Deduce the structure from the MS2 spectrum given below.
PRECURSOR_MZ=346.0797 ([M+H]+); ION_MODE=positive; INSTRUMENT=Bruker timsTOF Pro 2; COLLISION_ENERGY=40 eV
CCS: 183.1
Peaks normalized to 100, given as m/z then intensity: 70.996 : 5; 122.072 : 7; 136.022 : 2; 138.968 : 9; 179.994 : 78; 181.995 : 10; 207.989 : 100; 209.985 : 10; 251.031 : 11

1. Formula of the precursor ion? C15H16N5OS2+
2. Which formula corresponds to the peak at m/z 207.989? C9H6NOS2+
3. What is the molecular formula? C15H15N5OS2
4. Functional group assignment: amide; aniline nitrogen; thiophene; thiazole; pyrimidine
5. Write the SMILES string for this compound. Cc1nc(-c2ccsc2)sc1C(=O)NCCNc1ncccn1
6. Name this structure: 4-methyl-N-{2-[(pyrimidin-2-yl)amino]ethyl}-2-(thiophen-3-yl)-1,3-thiazole-5-carboxamide
